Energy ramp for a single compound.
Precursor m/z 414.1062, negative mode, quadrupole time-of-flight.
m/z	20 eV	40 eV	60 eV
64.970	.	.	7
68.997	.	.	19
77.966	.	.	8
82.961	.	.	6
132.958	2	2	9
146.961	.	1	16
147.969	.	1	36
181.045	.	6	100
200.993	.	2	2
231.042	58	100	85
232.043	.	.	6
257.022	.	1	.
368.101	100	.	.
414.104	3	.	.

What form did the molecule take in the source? [M+HCOO]-. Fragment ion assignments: 368.101 C12H17F3N5O3S-, 231.042 C6H10F3N2O2S-, 147.969 CHF3NO2S-, 146.961 CF3NO2S-, 68.997 CF3-. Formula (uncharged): C12H18F3N5O3S. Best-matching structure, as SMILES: CCn1cc(NC(=O)NC2CCN(S(=O)(=O)C(F)(F)F)CC2)cn1.
